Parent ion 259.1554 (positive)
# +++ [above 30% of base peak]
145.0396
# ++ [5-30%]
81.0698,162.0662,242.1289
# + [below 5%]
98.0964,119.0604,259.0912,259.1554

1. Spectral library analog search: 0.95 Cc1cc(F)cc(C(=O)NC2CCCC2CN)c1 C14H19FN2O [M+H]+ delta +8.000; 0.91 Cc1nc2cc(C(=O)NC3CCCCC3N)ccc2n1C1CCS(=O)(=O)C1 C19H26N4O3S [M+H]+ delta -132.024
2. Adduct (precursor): [M+H]+
3. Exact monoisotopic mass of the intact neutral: 258.1481
4. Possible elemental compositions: C14H18N4O (+0.2 ppm), C6H20ClFN8 (-0.9 ppm), C14H26S2 (+2.1 ppm), C11H19FN4O2 (-4.2 ppm)
5. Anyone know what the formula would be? C14H18N4O
6. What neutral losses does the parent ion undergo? H3N (ammonia) to 242.1289
7. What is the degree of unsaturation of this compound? 8
8. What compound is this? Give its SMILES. NC1CCC(NC(=O)c2cnn3ccccc23)CC1
9. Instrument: Orbitrap ID-X
10. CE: NCE 30
